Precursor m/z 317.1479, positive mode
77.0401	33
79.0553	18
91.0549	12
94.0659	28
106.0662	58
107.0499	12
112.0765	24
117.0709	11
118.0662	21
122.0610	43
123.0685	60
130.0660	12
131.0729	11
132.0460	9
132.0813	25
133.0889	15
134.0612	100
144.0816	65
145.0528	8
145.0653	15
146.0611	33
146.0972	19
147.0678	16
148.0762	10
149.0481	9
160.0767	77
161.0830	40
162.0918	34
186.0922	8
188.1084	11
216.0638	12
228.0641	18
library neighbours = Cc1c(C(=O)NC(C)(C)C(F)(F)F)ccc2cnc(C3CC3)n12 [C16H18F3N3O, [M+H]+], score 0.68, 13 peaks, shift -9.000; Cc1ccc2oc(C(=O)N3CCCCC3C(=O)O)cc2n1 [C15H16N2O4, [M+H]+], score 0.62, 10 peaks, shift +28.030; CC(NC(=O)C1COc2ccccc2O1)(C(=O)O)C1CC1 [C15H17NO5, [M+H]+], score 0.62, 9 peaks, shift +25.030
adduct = [M+H]+
formula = C15H19F3N2O2
name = 5-{[4-methyl-2-(2,2,2-trifluoroethoxy)phenyl]amino}azepan-2-one
smiles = Cc1ccc(NC2CCNC(=O)CC2)c(OCC(F)(F)F)c1
instrument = Bruker timsTOF Pro 2
collision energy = 60 eV
ccs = 168.8
